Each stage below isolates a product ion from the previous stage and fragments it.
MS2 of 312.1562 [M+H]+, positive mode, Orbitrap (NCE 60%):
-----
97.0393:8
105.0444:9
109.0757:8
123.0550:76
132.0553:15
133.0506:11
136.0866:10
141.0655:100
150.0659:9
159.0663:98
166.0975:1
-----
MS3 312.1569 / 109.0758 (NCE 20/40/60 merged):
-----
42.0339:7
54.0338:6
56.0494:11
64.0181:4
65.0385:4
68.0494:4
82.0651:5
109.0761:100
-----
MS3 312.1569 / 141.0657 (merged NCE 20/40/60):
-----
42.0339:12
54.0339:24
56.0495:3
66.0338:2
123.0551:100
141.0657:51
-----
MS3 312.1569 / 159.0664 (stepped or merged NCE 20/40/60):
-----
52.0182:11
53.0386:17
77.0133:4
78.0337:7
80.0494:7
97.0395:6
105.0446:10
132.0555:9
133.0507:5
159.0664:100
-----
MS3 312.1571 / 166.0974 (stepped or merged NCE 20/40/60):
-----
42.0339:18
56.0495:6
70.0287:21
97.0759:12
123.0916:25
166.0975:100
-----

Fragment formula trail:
C15H18N7O+, minus C7H11N3O gives C8H7N4+
C15H18N7O+, minus C7H6N4 gives C8H12N3O+
Candidate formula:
C15H17N7O
Annotated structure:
Cc1cc(C(=O)N(C)C2CN(c3nccnc3C#N)C2)nn1C
